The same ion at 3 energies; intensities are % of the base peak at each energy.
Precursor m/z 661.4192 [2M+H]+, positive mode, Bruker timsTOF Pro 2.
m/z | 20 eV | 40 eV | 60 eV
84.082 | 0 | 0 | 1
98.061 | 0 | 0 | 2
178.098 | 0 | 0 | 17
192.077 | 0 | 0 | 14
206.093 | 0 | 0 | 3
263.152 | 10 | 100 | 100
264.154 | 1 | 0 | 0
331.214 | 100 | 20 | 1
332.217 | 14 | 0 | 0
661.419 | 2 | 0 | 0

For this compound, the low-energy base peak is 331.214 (C18H27N4O2+) and the high-energy base peak is 263.152 (C13H19N4O2+).
fragments: 331.214 C18H27N4O2+, 263.152 C13H19N4O2+, 192.077 C9H10N3O2+, 178.098 C9H12N3O+
formula: C18H26N4O2
smiles: CC(C1CC1)N(C(=O)Cn1cc(C(=O)N2CCCC2)cn1)C1CC1
